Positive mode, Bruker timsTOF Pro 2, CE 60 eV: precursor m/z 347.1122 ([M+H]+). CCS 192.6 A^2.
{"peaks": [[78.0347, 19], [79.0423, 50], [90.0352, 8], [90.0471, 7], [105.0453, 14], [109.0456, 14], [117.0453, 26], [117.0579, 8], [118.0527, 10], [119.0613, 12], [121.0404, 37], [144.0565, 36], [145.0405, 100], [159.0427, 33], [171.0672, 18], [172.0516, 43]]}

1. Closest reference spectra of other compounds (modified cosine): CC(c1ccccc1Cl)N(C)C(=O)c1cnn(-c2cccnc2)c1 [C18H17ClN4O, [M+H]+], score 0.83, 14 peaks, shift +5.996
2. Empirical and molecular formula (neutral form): C17H13F3N4O
3. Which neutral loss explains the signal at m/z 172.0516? C8H8F3N
4. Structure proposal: O=C(NCc1cccc(C(F)(F)F)c1)c1cnn(-c2cccnc2)c1
